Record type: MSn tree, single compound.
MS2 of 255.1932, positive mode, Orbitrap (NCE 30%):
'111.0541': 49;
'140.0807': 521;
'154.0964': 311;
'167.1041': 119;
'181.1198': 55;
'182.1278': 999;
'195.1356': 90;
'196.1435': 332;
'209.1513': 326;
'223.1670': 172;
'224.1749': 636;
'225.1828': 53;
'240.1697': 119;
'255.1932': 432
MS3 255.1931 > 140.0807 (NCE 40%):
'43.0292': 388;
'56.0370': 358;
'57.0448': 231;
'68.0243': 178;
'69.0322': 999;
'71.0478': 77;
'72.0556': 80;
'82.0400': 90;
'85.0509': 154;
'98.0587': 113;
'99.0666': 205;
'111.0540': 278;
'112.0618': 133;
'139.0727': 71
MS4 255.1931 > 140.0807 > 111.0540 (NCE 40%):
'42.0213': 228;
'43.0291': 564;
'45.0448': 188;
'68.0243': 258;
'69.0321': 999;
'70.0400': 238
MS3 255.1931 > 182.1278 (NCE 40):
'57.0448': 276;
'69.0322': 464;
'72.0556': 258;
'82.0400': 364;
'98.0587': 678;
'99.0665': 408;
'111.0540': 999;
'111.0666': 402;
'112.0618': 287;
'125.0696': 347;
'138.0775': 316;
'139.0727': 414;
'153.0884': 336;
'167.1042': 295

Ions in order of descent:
C11H23N6O+ -(C7H15O)-> C4H8N6+ -(CH3N)-> C3H5N5+
Q: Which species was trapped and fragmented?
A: [M+H]+
Q: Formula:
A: C11H22N6O
Q: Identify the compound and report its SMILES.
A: CCCNc1nc(NCCC)nc(N(C)OC)n1
